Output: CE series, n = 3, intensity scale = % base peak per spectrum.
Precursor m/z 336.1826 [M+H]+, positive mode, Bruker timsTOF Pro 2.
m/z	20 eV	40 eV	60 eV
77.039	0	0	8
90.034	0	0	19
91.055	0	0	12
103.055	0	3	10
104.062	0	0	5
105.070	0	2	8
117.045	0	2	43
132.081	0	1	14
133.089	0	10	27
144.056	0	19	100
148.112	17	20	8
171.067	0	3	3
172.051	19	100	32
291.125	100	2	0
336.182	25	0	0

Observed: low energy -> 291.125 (C17H15N4O+) base peak; high energy -> 144.056 (C8H6N3+) base peak.
Q: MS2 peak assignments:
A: 291.125 C17H15N4O+; 172.051 C9H6N3O+; 148.112 C10H14N+; 144.056 C8H6N3+; 133.089 C9H11N+; 132.081 C9H10N+; 103.055 C8H7+; 91.055 C7H7+
Q: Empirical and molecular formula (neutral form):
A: C19H21N5O
Q: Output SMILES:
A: CN(C)CC(NC(=O)c1ccc(-c2ncn[nH]2)cc1)c1ccccc1
